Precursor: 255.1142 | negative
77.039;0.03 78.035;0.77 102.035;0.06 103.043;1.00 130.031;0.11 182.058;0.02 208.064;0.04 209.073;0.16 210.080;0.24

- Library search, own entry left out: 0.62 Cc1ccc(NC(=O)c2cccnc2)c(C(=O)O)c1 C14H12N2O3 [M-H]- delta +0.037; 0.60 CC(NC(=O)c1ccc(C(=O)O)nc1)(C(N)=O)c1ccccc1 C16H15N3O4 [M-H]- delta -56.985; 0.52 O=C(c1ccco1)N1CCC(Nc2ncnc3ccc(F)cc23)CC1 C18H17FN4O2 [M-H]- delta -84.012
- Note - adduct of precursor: [M-H]-
- Neutral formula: C15H16N2O2
- Peak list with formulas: 210.080 C13H10N2O-; 209.073 C13H9N2O-; 208.064 C13H8N2O-; 130.031 C8H4NO-; 103.043 C7H5N-; 102.035 C7H4N-; 78.035 C5H4N-; 77.039 C6H5-
- Give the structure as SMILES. CCOCc1ccc(NC(=O)c2ccncc2)cc1
- Which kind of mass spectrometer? Bruker timsTOF Pro 2
- Collision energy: 40 eV
- CCS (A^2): 165.4
